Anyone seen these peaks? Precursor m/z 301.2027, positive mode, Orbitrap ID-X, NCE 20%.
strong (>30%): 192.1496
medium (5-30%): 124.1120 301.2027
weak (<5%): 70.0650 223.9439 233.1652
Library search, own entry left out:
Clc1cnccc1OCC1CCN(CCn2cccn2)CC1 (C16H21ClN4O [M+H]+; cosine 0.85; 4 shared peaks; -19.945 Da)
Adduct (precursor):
[M+H]+
Give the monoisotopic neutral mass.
300.1950
What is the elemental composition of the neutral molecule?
C17H24N4O
Determine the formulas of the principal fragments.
233.1652 C14H21N2O+, 192.1496 C11H18N3+, 124.1120 C8H14N+
Proposed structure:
Cc1cccc(OCC2CCCN(CCn3cccn3)C2)n1
